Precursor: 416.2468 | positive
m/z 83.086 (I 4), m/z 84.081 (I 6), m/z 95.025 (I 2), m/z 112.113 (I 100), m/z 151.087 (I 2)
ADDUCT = [M+H]+
FORMULA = C22H30FN5O2
PRECURSOR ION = C22H31FN5O2+
DIAGNOSTIC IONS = 84.081 = tetrahydropyridinium (piperidine type)
GROUPS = amide; tertiary amine; benzene ring; piperidine; pyrazole; aryl fluoride
SMILES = CC(C)Cn1cc(C(=O)Nc2cc(NC(=O)CN3CCCCC3C)ccc2F)cn1
NAME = N-{2-fluoro-5-[2-(2-methylpiperidin-1-yl)acetamido]phenyl}-1-(2-methylpropyl)-1H-pyrazole-4-carboxamide
INSTRUMENT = Bruker timsTOF Pro 2
COLLISION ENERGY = 60 eV
CCS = 210.2
